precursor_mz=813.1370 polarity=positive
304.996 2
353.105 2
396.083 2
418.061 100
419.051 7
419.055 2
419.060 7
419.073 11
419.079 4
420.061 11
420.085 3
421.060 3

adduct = [2M+Na]+
formula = C15H17N5O4S2
instrument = Bruker timsTOF Pro 2
collision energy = stepped 20/40/60 eV
ccs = 258.9
